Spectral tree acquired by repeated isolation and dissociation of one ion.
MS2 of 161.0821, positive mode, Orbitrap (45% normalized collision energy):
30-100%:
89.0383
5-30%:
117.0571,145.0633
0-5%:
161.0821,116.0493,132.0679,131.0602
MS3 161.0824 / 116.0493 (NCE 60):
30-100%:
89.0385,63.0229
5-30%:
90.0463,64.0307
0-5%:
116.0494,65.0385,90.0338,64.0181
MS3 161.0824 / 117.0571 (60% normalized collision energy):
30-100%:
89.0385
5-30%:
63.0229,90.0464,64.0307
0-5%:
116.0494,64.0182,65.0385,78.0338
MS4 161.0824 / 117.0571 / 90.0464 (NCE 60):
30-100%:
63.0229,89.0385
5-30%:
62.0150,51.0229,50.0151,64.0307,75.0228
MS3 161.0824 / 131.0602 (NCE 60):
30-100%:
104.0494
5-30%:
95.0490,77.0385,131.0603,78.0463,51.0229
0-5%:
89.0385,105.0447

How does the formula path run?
C8H9N4+, minus H3N3 gives C8H6N+
C8H9N4+, minus H2N3 gives C8H7N+, minus CHN gives C7H6+
C8H9N4+, minus H2N2 gives C8H7N2+
The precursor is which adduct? [M+H]+. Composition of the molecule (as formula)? C8H8N4. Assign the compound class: Organoheterocyclic compounds > Diazanaphthalenes > Benzodiazines. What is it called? hydralazine. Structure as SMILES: n1cc2ccccc2c(NN)n1.
